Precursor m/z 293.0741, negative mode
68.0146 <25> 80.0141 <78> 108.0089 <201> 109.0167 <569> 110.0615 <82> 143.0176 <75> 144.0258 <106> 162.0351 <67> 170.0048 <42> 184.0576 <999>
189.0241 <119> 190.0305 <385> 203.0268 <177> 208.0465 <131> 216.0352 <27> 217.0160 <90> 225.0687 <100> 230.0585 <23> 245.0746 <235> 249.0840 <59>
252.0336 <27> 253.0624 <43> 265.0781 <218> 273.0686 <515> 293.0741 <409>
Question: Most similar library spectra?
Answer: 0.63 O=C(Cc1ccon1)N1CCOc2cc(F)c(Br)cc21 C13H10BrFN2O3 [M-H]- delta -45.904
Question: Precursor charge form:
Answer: [M-H]-
Question: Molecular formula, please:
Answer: C14H12F2N2O3
Question: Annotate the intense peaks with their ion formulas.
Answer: 273.0686 C14H10FN2O3-; 265.0781 C13H11F2N2O2-; 208.0465 C10H6F2N2O-; 203.0268 C10H4FN2O2-; 190.0305 C10H5FNO2-; 184.0576 C9H8F2NO-; 109.0167 C5H3NO2-; 108.0089 C5H2NO2-
Question: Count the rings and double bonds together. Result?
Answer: 9
Question: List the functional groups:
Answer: amide, benzene ring, aryl fluoride
Question: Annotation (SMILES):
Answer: CC1CN(C(=O)Cc2ccon2)c2cc(F)c(F)cc2O1
Question: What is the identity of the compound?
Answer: 1-(6,7-difluoro-2-methyl-3,4-dihydro-2H-1,4-benzoxazin-4-yl)-2-(1,2-oxazol-3-yl)ethan-1-one
Question: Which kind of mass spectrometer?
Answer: Bruker timsTOF Pro 2
Question: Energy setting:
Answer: 20 eV
Question: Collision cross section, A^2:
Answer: 170.0
